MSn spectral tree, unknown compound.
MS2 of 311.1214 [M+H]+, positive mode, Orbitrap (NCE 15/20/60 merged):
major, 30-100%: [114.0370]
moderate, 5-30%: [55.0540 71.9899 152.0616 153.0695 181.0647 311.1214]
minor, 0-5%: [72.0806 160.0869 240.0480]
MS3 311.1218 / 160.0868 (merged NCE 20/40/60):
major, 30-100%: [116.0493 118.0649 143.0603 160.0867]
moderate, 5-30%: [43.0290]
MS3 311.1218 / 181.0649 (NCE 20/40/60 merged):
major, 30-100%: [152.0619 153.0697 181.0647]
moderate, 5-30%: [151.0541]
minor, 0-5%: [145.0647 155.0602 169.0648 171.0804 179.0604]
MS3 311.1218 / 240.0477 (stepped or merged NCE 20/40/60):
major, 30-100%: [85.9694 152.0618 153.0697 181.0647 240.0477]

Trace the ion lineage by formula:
C18H19N2OS+, minus C5H10N2S gives C13H9O+
C18H19N2OS+, minus C4H9N gives C14H10NOS+
formula	C18H18N2OS
smiles	O=C(NC(=S)N1CCCC1)c1ccc(-c2ccccc2)cc1
